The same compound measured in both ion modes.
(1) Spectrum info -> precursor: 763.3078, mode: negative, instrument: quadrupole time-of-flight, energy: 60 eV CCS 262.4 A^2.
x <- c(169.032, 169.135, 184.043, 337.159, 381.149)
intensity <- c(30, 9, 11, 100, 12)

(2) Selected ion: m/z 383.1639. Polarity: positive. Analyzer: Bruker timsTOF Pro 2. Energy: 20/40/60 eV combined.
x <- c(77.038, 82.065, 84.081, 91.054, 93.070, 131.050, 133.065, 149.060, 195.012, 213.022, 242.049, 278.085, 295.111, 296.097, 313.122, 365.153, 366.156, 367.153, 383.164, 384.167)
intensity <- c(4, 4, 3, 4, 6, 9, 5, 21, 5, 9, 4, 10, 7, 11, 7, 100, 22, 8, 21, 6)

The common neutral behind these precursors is 382.1575 from 763.3078 as [2M-H]-; 382.1566 from 383.1639 as [M+H]+.
FORMULA	C18H26N2O5S
FRAGMENTS	from the [2M-H]- precursor, 337.159 C17H25N2O3S-, 184.043 C8H10NO2S-, 169.135 C9H17N2O-, 169.032 C8H9O2S-
SMILES	Cc1ccc(S(=O)(=O)N2CCCC(NC(=O)C(C)C)C2)c(C)c1C(=O)O
